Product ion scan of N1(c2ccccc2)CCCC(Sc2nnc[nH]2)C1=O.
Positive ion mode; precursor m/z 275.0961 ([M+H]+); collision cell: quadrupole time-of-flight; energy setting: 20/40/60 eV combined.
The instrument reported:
strong (>30%): 275.097 [C13H15N4OS+] 178.069 [C10H12NS+] 206.064 [C11H12NOS+] 146.097 [C10H12N+]
medium (5-30%): 174.092 [C11H12NO+] 104.050 [C7H6N+] 77.039 [C6H5+] 144.082 [C10H10N+] 106.066 [C7H8N+]
weak (<5%): 85.011 [C4H5S+] 154.044 [C6H8N3S+] 160.076 [C10H10NO+] 118.066 [C8H8N+] 130.066 [C9H8N+] 93.058 [C6H7N+] 132.082 [C9H10N+] 156.081 [C11H10N+] 117.058 [C8H7N+] 136.022 [C7H6NS+]
